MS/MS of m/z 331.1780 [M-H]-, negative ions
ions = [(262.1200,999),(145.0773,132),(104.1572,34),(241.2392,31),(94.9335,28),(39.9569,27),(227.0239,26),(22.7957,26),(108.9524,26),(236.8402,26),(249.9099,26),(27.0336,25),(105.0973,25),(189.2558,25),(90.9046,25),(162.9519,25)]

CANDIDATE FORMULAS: C10H24N10OS (-0.8 ppm), C17H24N4O3 (+1.3 ppm), C17H32O2S2 (+2.7 ppm), C17H29FO3S (+9.4 ppm); 26 CHNOPSFCl formulas within 10 ppm
FORMULA: C17H24N4O3
FRAGMENTS: 145.0773 C9H9N2-
SMILES: CC(C)c1nocc1C(=O)NCC1CCCOC1c1ccnn1C
NAME: rac-N-{[(2R,3S)-2-(1-methyl-1H-pyrazol-5-yl)oxan-3-yl]methyl}-3-(propan-2-yl)-1,2-oxazole-4-carboxamide
INSTRUMENT: Bruker timsTOF Pro 2
COLLISION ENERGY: 20/40/60 eV combined
CCS: 192.3
